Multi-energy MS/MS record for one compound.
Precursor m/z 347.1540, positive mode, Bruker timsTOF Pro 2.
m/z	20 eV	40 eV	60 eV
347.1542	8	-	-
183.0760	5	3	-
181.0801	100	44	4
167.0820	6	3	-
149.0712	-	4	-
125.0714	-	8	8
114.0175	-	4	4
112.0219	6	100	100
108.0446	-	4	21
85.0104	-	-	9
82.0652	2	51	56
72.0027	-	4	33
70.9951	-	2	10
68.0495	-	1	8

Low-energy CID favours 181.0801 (C9H13N2S+), whereas high-energy CID favours 112.0219 (C5H6NS+).
ADDUCT: [M+H]+
FRAGMENTS: 181.0801 C9H13N2S+, 112.0219 C5H6NS+, 108.0446 C6H6NO+, 82.0652 C5H8N+
FORMULA: C17H22N4O2S
SMILES: CC(=O)NCc1cc(OC2CCN(Cc3nc(C)cs3)C2)ccn1
